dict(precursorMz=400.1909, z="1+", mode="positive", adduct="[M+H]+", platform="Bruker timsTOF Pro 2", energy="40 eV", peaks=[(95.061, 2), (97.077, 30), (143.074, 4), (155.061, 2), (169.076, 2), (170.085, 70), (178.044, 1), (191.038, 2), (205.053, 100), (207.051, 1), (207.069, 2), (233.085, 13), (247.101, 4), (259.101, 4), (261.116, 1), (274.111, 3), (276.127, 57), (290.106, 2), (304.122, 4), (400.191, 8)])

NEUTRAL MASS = 399.1826
PRECURSOR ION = C21H27ClN5O+
FRAGMENTS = 276.127 C15H19ClN3+; 233.085 C13H14ClN2+; 205.053 C11H10ClN2+; 170.085 C11H10N2+; 97.077 C5H9N2+
FORMULA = C21H26ClN5O
RDBE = 11
GROUPS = amide, primary amine, nitrile, benzene ring, pyrazole, aryl chloride
SMILES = CC1(C)Cc2c(cnn2-c2ccccc2Cl)CN(C(=O)C(N)CCCC#N)C1
